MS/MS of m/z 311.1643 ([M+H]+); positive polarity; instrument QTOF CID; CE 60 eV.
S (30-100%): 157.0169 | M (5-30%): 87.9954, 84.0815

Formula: C15H23ClN4O
Smiles: C(=O)(c1nn(C)c(C)c1Cl)N1CCCCC1C1CCNC1
